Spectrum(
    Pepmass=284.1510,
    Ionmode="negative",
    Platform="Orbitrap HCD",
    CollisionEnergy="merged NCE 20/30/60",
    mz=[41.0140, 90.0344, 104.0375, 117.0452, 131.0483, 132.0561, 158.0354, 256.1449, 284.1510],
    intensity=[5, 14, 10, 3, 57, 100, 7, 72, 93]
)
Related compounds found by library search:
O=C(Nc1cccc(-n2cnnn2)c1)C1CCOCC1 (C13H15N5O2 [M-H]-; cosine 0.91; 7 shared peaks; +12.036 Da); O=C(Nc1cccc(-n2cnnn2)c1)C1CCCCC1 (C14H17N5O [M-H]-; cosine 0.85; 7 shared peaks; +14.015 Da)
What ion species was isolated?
[M-H]-
Formulas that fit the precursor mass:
C15H27NS2 (-0.8 ppm), C11H24FNO6 (-1.7 ppm), C15H19N5O (-2.4 ppm), C7H21ClFN9 (-3.4 ppm); 7 CHNOPSFCl formulas within 5 ppm
What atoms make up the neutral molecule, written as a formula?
C15H19N5O
Formula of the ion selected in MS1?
C15H18N5O-
Compound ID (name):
2-CYCLOHEXYL-N-[3-(1H-1,2,3,4-TETRAAZOL-1-YL)PHENYL]ACETAMIDE
Structure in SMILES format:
n1ncn(-c2cccc(NC(=O)CC3CCCCC3)c2)n1
